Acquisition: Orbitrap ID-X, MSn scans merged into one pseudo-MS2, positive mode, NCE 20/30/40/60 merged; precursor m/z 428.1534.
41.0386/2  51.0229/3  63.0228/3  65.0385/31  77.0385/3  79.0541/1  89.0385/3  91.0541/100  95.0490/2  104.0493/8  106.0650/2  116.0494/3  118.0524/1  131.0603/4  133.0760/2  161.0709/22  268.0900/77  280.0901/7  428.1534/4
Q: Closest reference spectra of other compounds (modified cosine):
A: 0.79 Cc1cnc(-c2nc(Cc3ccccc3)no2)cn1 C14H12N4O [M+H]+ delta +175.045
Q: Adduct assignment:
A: [M+H]+
Q: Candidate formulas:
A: C24H21N5OS (-1.3 ppm), C11H25F4N7O2S2 (+3.3 ppm), C15H20F2N9O2P (+3.7 ppm); 88 CHNOPSFCl formulas within 5 ppm
Q: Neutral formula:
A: C24H21N5OS
Q: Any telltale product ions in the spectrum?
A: 91.0541 = benzyl/tropylium; 77.0385 = phenyl
Q: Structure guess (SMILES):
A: S(Cc1c(C)[nH]c(=O)c(C#N)c1C)c1nnc(-c2ccccc2)n1Cc1ccccc1
